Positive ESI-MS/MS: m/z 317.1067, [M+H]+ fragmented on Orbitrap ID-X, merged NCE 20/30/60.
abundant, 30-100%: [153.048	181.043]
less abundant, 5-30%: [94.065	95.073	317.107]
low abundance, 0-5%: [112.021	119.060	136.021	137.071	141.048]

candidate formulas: C15H16N4O2S (+0.1 ppm), C7H18ClFN8OS (-0.8 ppm), C16H22Cl2O2 (-0.8 ppm), C15H13F5N2 (-1.5 ppm), C8H19ClFN6O2P (+4.6 ppm); 28 CHNOPSFCl formulas within 5 ppm
formula: C15H16N4O2S
fragments: 181.043 C8H9N2OS+, 153.048 C7H9N2S+, 141.048 C6H9N2S+, 94.065 C6H8N+
rdbe: 10
smiles: c1(O)cccc(C=NNC(=O)CSc2nc(C)cc(C)n2)c1
